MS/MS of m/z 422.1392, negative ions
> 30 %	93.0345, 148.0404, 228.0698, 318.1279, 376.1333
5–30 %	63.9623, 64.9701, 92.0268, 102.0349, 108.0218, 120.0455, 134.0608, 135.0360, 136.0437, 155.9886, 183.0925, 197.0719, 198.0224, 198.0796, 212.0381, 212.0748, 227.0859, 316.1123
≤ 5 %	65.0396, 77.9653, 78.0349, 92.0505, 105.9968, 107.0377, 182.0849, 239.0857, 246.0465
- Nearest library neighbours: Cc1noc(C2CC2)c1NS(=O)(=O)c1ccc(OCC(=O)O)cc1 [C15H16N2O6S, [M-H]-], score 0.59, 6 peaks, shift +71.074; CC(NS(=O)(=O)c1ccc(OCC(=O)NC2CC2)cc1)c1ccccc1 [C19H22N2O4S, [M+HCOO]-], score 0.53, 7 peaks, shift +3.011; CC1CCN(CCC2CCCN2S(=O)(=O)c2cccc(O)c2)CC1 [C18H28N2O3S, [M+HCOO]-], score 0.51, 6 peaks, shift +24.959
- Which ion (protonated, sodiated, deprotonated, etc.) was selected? [M+HCOO]-
- Possible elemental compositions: C18H23N3O4S (+0.2 ppm), C16H25FNO6P (+1.7 ppm), C21H19F4NO (+1.9 ppm), C11H17F6N7O (+3.0 ppm); 54 CHNOPSFCl formulas within 5 ppm
- Provide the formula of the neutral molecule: C18H23N3O4S
- Formula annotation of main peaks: 376.1333 C18H22N3O4S-, 318.1279 C16H20N3O2S-, 228.0698 C10H14NO3S-, 148.0404 C8H6NO2-, 93.0345 C6H5O-
- Compound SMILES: CCC(C)NS(=O)(=O)c1ccc(OCC(=O)NCc2ccncc2)cc1
- MS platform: Orbitrap ID-X, MSn scans merged into one pseudo-MS2
- Energy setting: stepped or merged NCE 15/20/40/60
